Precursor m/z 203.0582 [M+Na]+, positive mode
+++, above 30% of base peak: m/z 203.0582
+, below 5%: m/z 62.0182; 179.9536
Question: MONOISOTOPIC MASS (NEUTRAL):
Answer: 180.0687
Question: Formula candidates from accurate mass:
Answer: C12H8N2 (+1.3 ppm)
Question: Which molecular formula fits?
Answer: C12H8N2
Question: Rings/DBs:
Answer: 10
Question: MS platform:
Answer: Orbitrap ID-X
Question: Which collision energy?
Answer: NCE 20%
